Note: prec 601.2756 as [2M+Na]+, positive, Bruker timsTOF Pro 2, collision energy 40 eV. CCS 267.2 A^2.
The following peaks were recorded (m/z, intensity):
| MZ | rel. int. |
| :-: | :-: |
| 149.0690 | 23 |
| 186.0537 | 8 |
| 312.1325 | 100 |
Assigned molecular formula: C15H19N3O3
Fragment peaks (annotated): 312.1325 C15H19N3NaO3+
Rings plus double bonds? 8
Which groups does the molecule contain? amide, benzene ring
Structure, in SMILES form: CCOc1ccc(-c2nonc2NC(=O)CC(C)C)cc1
